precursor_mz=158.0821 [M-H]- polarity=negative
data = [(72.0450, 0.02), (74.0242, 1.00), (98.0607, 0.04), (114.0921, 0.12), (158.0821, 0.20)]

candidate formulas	C7H13NO3 (-1.0 ppm)
formula	C7H13NO3
neutral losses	CO2 (carbon dioxide) to 114.0921; C2H4O2 (acetic acid) to 98.0607
class	Organic acids and derivatives > Carboxylic acids and derivatives > Amino acids, peptides, and analogues
np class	Amino acids and Peptides > Small peptides > Dipeptides
smiles	CC(C)CC(=O)NCC(=O)O
name	N-Isovaleroylglycine
reported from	Homo sapiens
instrument	Orbitrap ID-X
collision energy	merged NCE 20/30/60
